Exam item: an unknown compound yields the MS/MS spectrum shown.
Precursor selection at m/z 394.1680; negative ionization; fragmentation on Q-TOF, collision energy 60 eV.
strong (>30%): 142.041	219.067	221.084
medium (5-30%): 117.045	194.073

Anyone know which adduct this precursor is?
[M-H]-
Neutral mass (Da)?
395.1746
Precursor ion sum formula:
C24H20N5O-
Top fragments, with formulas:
221.084 C13H9N4-; 219.067 C13H7N4-; 142.041 C8H4N3-
Q: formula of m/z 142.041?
C8H4N3-
What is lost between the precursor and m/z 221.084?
C11H11NO
Proposed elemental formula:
C24H21N5O
Which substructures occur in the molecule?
amide; aniline nitrogen; benzene ring; pyridine; pyrimidine
Canonical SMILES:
c1(CNc2nc(-c3ccncc3)nc3ccccc23)cccc(NC(=O)C2CC2)c1
